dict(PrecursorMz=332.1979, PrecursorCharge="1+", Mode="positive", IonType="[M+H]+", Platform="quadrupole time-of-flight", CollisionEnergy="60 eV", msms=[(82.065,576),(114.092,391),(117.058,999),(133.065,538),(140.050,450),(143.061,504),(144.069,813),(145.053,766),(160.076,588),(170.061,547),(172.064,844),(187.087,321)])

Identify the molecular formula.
C18H25N3O3
Functional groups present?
methoxy, tertiary amine, benzene ring, pyrrolidine, pyrazole
Structural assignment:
COCC1CC(OC)CN1Cc1c[nH]nc1-c1ccc(OC)cc1
